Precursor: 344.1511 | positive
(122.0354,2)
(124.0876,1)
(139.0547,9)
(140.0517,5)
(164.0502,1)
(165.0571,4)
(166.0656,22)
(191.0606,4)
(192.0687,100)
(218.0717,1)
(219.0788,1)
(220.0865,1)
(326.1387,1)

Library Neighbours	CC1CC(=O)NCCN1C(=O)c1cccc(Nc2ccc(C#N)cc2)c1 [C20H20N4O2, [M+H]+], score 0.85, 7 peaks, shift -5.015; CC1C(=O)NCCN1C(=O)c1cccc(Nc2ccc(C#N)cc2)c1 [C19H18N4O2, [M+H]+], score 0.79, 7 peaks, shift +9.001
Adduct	[M+H]+
Neutral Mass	343.1433
Candidate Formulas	C20H17N5O (+1.5 ppm), C14H19F2N5O3 (-5.2 ppm), C17H23F2NO2S (+6.0 ppm), C17H21N5OS (-8.3 ppm); 51 CHNOPSFCl formulas within 10 ppm
Formula	C20H17N5O
Groups	amide, aniline nitrogen, nitrile, benzene ring, pyrazole
Smiles	C1CCn2nc(NC(=O)c3cccc(Nc4ccc(C#N)cc4)c3)cc21
Instrument	Bruker timsTOF Pro 2
Collision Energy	60 eV
Ccs	195.5
